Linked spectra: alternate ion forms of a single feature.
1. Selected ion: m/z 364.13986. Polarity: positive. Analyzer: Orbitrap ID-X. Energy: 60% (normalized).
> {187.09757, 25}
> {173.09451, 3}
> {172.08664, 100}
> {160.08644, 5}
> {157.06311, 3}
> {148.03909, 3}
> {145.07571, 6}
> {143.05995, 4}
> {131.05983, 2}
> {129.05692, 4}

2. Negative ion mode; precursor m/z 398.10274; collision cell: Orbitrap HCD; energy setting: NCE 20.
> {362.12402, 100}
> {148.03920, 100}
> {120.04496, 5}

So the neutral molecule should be 363.1326 from 364.13986 as [M+H]+, 363.1333 from 398.10274 as [M+Cl]-.
Identify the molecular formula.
C19H17N5O3
Fragmentation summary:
from the [M+Cl]- precursor, 120.04496 C7H6NO-
Predicted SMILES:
Cn1nc(-c2cccnc2)cc1CNC(=O)Cn1c(=O)oc2ccccc21
